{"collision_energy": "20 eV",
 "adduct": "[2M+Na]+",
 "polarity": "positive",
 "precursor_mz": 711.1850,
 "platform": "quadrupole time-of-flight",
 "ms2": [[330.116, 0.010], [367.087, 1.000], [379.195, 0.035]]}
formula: C18H14F2N2O3
